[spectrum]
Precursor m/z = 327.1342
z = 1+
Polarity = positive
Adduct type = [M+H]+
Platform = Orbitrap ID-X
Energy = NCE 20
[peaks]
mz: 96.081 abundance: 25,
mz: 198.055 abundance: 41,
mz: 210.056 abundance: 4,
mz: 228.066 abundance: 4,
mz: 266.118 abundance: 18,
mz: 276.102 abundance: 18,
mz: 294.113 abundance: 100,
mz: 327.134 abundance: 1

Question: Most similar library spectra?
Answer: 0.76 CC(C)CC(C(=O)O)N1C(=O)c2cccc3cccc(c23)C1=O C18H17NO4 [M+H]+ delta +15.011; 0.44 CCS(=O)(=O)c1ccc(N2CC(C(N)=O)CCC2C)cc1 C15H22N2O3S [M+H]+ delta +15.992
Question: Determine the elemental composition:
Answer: C18H18N2O4
Question: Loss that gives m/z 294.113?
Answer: H3NO
Question: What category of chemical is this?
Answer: Organoheterocyclic compounds > Isoquinolines and derivatives > Isoquinolones and derivatives
Question: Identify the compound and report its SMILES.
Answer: O=C(CCCCCN1C(=O)c2cccc3cccc(c23)C1=O)NO
Question: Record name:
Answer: scriptaid
